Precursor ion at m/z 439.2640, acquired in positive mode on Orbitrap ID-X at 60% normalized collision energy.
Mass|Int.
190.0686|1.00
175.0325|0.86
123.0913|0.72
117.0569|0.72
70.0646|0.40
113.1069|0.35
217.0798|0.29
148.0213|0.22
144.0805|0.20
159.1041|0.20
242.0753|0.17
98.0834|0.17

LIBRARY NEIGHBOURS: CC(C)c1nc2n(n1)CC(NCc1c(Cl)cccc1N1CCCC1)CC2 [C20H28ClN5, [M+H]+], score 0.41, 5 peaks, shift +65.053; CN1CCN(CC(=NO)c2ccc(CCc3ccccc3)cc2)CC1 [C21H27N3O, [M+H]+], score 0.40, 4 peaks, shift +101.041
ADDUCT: [M+H]+
NEUTRAL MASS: 438.2566
FORMULA: C24H34N6S
PRECURSOR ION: C24H35N6S+
SMILES: CC(C)c1ccc(-c2cn3nc(N4CCC(CN5CCN(C)CC5)CC4)sc3n2)cc1
